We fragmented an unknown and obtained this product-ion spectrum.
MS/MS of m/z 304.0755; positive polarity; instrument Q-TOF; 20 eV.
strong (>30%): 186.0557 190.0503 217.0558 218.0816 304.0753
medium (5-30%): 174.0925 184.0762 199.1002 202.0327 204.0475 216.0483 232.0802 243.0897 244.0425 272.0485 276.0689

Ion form [M+H]+; neutral M computed as 304.0755 - 1.0073 = 303.0682.
Candidate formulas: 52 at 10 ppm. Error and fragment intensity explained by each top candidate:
C14H13N3O3S +1.5 ppm, 100%
C9H20Cl2N3O2P +4.0 ppm, 98%
C8H14N7O2PS +4.9 ppm, 100%
C9H13F4N3O2S +5.8 ppm, 100%
C7H16ClFN5O3P +6.2 ppm, 100%
Tie-break: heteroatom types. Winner C14H13N3O3S (+1.5 ppm, RDBE 10); runner-up C8H14N7O2PS needs more element kinds.
Explained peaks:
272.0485 C13H10N3O2S+, loss of methanol (CH4O)
218.0816 C12H12NO3+, loss of C2H2N2S
190.0503 C10H8NO3+, loss of C4H6N2S
186.0557 C11H8NO2+, loss of C3H6N2OS
184.0762 C12H10NO+, loss of C2H4N2O2S
174.0925 C11H12NO+, loss of C3H2N2O2S
Fragments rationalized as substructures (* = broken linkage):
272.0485 *C(=O)c1cccc2c1CCCN2C(=O)c1cnns1
218.0816 *C(=O)N1CCCc2c(C(=O)OC)cccc21
186.0557 *C(=O)c1cccc2c1CCCN2C(*)=O
It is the C14H13N3O3S compound drawn as c12c(C(=O)OC)cccc1N(C(=O)c1cnns1)CCC2.
